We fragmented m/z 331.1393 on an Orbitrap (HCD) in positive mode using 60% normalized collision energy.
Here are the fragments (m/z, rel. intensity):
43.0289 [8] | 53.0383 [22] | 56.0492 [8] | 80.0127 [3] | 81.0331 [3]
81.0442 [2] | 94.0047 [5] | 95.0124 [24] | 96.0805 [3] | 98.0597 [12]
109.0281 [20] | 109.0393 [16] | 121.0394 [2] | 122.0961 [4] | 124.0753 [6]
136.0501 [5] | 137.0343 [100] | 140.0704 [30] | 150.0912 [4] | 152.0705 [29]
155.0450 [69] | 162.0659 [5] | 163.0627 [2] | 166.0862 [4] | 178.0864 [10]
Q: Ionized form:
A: [M+H]+
Q: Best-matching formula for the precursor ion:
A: C16H19N4O4+
Q: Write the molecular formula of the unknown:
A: C16H18N4O4
Q: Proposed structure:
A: Cc1cc(OC2CN(C(=O)c3ccc(=O)n(C)n3)C2)cc(=O)n1C
